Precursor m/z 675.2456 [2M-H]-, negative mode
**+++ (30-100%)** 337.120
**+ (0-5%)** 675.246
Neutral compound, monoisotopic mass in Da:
338.1267
What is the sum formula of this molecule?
C19H18N2O4
Main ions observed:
337.120 C19H17N2O4-
Instrument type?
Bruker timsTOF Pro 2
Which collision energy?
20 eV
Collision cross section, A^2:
258.6
